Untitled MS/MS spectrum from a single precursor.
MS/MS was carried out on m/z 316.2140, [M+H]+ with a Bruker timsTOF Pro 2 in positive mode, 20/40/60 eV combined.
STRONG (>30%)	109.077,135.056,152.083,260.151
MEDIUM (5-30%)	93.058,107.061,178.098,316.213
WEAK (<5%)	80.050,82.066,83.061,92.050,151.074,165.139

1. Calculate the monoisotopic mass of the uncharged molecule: 315.2059
2. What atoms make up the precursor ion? C17H26N5O+
3. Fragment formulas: 260.151 C13H18N5O+; 135.056 C7H7N2O+; 109.077 C6H9N2+
4. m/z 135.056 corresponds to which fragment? C7H7N2O+
5. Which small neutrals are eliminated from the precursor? C4H8 (butene) to 260.151
6. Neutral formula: C17H25N5O
7. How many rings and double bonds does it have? 8
8. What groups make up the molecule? urea; pyridine; pyrazole
9. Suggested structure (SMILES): Cc1nn(C(C)(C)C)cc1C(C)NC(=O)NCc1ccncc1
10. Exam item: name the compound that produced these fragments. 3-[1-(1-tert-butyl-3-methyl-1H-pyrazol-4-yl)ethyl]-1-[(pyridin-4-yl)methyl]urea
